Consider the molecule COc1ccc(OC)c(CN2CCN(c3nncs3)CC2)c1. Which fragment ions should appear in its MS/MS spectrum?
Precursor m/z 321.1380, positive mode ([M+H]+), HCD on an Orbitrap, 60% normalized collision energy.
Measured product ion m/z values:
Mass: 91.054,95.049,105.044,108.057,121.064,123.080,139.075,151.075
RA: 42.6,10.3,4.2,4.3,100.0,16.8,19.7,27.4
